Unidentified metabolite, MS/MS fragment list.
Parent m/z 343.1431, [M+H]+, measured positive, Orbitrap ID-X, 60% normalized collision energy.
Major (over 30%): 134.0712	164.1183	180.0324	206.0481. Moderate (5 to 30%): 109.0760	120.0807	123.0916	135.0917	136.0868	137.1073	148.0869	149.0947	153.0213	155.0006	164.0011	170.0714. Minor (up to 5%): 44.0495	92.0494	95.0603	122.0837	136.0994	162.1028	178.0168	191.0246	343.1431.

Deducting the [M+H]+ adduct from the precursor gives 343.1431 - 1.0073 = 342.1358 Da.
Got 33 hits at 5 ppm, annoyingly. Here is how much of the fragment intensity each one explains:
C17H19ClN6 -0.4 ppm, 97%
C14H22N4O4S -1.0 ppm, 96%
C13H20FN6O2P -3.3 ppm, 100%
C14H20ClFN6O -3.8 ppm, 99%
Equal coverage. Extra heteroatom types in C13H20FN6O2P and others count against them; C17H19ClN6 stands (-0.4 ppm, RDBE 11).
With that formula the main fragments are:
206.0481 C10H9ClN3+, loss of C7H11N3
180.0324 C8H7ClN3+, loss of C9H13N3
164.1183 C9H14N3+, loss of C8H6ClN3
149.0947 C8H11N3+, loss of C9H9ClN3
148.0869 C8H10N3+, loss of C9H10ClN3
136.0868 C7H10N3+, loss of C10H10ClN3
134.0712 C7H8N3+, loss of C10H12ClN3
Likely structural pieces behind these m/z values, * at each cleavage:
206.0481 *CCN(CC*)c1ncc(C#N)cc1Cl
136.0868 *N(*)c1ncnc(C)c1CC
134.0712 *N(*)c1ncnc(C)c1CC
Everything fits 5-Chloro-6-[4-(5-ethyl-6-methylpyrimidin-4-yl)piperazin-1-yl]pyridine-3-carbonitrile, C17H19ClN6, SMILES CCc1c(C)ncnc1N1CCN(c2ncc(C#N)cc2Cl)CC1.
